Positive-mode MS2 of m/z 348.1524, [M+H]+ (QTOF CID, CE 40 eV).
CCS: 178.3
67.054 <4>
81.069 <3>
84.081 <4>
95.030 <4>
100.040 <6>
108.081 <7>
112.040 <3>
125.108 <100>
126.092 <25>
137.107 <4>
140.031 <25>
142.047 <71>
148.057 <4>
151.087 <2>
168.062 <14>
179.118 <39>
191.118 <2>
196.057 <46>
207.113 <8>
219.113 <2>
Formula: C18H19F2N3O2
Fragments: 196.057 C10H8F2NO+, 142.047 C7H6F2N+, 125.108 C7H13N2+
Groups: lactam; benzene ring; aryl fluoride
Smiles: O=C1CC(c2nc(CC3CCCC3)no2)CN1c1c(F)cccc1F
